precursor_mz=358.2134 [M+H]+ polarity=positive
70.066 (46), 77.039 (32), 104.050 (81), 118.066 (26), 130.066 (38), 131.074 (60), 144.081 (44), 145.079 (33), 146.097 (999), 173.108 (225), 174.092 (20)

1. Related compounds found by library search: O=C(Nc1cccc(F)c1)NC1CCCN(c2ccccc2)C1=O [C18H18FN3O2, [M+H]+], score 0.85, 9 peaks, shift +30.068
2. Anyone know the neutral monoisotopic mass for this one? 357.2052
3. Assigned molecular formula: C20H27N3O3
4. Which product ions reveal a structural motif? 77.039 = phenyl
5. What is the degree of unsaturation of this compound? 9
6. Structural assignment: O=C(NC1CCCN(c2ccccc2)C1=O)NC1CCCC2OCCC12
7. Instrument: Bruker timsTOF Pro 2
8. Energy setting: 60 eV
9. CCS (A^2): 192.8
